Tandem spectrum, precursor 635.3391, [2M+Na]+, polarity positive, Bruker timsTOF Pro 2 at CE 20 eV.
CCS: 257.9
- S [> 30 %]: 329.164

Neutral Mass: 306.1744
Formula: C17H23FN2O2
Fragments: 329.164 C17H23FN2NaO2+
